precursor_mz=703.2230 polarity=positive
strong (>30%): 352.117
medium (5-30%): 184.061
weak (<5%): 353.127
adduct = [2M+H]+
neutral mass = 351.1082
formula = C18H16F3NO3
instrument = Bruker timsTOF Pro 2
collision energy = 40 eV
ccs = 239.8
